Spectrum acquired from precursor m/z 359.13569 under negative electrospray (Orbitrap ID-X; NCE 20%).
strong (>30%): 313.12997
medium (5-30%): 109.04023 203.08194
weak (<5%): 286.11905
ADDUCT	[M+HCOO]-
FORMULA	C16H18N4O3
FRAGMENTS	313.12997 C16H17N4O3-; 286.11905 C15H16N3O3-; 203.08194 C11H11N2O2-; 109.04023 C5H5N2O-
NEUTRAL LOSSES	CH2O2 (formic acid from the adduct) to 313.12997
SMILES	O=C(c1cncc(O)c1)N1CCCCC1c1noc(C2CC2)n1
